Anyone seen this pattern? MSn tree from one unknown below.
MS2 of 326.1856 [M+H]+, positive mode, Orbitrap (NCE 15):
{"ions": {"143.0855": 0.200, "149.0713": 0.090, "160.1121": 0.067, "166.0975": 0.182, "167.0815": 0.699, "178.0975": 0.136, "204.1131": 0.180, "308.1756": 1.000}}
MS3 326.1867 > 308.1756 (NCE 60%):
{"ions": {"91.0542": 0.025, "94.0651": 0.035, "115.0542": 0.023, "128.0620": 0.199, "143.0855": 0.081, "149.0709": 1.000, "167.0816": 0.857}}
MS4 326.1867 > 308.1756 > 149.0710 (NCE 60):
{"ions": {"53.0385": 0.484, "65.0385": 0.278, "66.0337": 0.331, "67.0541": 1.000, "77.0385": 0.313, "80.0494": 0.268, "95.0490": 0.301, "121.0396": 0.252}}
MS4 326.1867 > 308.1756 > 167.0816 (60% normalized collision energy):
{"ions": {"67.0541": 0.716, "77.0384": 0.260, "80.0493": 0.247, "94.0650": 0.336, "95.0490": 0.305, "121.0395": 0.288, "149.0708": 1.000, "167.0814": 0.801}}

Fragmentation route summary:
C19H24N3O2+ -(H2O)-> C19H22N3O+ -(C11H13N)-> C8H9N2O+
FORMULA: C19H23N3O2
SMILES: O=C(NCC1(C(O)c2ccccc2)CC1)c1n[nH]c2c1CCCC2
